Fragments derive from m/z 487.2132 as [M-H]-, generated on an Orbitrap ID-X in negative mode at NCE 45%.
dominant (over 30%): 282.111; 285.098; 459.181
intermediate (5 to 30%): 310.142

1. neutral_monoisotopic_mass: 488.2206
2. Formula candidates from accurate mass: C23H32N6O4S (-0.2 ppm), C24H33N4O5P (+3.3 ppm), C12H33F4N10O2PS (+4.6 ppm), C14H37N10O3PS2 (-5.0 ppm); 126 CHNOPSFCl formulas within 5 ppm
3. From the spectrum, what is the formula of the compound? C23H32N6O4S
4. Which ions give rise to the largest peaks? 459.181 C21H27N6O4S-
5. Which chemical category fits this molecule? Benzene and substituted derivatives / Benzenesulfonamides
6. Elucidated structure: CCCc1nc(C)c2c(=O)nc(-c3cc(S(=O)(=O)N4CCN(CC)CC4)ccc3OCC)[nH]n12
